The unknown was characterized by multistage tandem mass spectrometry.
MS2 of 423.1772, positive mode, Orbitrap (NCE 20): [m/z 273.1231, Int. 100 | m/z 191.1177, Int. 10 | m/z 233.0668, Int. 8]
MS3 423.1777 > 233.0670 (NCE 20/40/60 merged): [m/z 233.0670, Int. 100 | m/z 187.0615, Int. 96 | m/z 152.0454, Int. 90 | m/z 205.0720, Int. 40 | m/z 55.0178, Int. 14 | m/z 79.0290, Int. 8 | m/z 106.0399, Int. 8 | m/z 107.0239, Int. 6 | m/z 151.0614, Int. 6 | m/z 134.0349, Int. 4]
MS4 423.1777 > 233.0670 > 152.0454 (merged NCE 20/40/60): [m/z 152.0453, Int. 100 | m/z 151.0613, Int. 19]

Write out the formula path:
C21H23N6O4+ -(C11H14N2O)-> C10H9N4O3+
Q: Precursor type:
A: [M+H]+
Q: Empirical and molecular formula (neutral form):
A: C21H22N6O4
Q: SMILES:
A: Cc1ccc(N2CCN(C(=O)CCC(=O)Nc3ccc4[nH]c(=O)[nH]c4n3)CC2=O)cc1
